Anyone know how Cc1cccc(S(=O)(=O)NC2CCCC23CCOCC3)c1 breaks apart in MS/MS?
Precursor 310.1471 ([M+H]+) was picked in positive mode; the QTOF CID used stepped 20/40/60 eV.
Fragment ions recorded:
65.038 / 2; 67.054 / 13; 77.038 / 11; 79.054 / 13; 81.070 / 5; 91.054 / 18; 93.070 / 24; 95.086 / 100; 109.101 / 8; 121.101 / 19; 139.112 / 35; 155.017 / 5; 172.043 / 6
Ion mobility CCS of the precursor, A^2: 167.2
